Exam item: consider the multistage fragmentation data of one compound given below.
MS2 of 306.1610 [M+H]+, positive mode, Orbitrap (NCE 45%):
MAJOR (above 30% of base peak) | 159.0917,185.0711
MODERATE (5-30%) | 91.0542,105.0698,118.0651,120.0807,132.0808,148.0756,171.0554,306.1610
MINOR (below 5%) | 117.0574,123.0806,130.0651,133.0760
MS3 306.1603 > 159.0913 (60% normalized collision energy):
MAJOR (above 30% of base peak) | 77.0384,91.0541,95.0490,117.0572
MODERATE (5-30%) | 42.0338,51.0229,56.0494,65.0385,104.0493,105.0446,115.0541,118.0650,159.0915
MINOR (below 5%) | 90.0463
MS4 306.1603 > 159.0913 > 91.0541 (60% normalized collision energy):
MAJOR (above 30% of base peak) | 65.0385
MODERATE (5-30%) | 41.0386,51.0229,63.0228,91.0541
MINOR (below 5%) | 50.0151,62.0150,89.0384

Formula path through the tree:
C19H20N3O+ -(C9H9NO)-> C10H11N2+ -(C3H4N2)-> C7H7+
Q: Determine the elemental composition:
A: C19H19N3O
Q: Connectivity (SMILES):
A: Cc1ccc(C)c(NC(=O)c2cc(C)nn2-c2ccccc2)c1
